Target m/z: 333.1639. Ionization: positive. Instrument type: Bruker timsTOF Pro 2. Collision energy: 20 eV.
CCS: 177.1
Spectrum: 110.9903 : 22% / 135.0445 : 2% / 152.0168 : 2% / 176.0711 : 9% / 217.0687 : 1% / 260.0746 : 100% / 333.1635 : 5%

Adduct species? [M+H]+
Chemical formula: C18H24N2O2S
Molecular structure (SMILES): CCN(CC)C(CNC(=O)c1cccs1)c1cccc(OC)c1
